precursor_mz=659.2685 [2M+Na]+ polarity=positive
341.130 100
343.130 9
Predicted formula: C17H22N2O2S
Degree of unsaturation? 8
MS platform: Bruker timsTOF Pro 2
Energy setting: 20 eV
CCS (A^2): 273.0
